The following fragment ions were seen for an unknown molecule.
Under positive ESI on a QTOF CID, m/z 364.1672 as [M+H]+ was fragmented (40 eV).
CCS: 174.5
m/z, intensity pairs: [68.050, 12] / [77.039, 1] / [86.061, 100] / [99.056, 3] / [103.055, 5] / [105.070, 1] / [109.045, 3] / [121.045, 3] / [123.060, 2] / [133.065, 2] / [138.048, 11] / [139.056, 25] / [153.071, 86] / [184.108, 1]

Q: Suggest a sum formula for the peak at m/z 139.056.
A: C8H8FO+
Q: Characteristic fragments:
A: 109.045 = fluorobenzyl
Q: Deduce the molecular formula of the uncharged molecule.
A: C18H22FN3O4
Q: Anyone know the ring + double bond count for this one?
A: 9
Q: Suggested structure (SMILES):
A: CCc1noc(C2CC(O)CN2C(=O)CCc2cccc(OC)c2F)n1
